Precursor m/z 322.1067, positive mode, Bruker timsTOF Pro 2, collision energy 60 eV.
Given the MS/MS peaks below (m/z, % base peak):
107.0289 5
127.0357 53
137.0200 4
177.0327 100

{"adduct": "[M+H]+", "neutral_mass": "321.0988", "precursor_ion": "C14H16F4NO3+", "fragments": "177.0327 C8H5F4+, 137.0200 C8H3F2+, 127.0357 C7H5F2+, 107.0289 C7H4F+", "formula": "C14H15F4NO3", "rdbe": "6", "groups": "ester, alcohol, methoxy, tertiary amine, benzene ring, pyrrolidine, trifluoromethyl", "smiles": "COC(=O)C1CC(O)CN1Cc1cc(F)cc(C(F)(F)F)c1", "name": "methyl 1-{[3-fluoro-5-(trifluoromethyl)phenyl]methyl}-4-hydroxypyrrolidine-2-carboxylate"}
